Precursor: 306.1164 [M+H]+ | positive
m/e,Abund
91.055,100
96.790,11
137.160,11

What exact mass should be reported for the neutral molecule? 305.1086
Possible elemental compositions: C6H15ClF3N9 (+0.1 ppm), C16H19NO3S (+1.8 ppm), C11H19F4NO2S (+6.1 ppm), C7H18F2N5O4P (+8.8 ppm), C14H18F3NOS (+9.8 ppm); 37 CHNOPSFCl formulas within 10 ppm
Formula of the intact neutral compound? C16H19NO3S
Functional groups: amide, methoxy, benzene ring, thiophene
Structure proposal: CCOc1ccc(C(COC)NC(=O)c2ccsc2)cc1
Which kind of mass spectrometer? Bruker timsTOF Pro 2
Collision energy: 40 eV
Collision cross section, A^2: 252.0
